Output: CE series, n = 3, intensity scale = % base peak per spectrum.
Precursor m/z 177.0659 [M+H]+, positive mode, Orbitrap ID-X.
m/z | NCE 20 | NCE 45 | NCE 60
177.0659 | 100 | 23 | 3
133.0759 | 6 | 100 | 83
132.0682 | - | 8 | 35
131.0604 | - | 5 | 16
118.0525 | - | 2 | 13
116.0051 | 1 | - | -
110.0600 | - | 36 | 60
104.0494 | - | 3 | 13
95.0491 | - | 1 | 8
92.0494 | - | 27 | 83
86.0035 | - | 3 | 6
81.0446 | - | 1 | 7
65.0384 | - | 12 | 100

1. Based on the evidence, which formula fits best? C9H8N2O2
2. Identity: 5-Methylimidazo[1,2-a]pyridine-3-carboxylic acid
3. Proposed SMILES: Cc1cccc2ncc(C(=O)O)n12
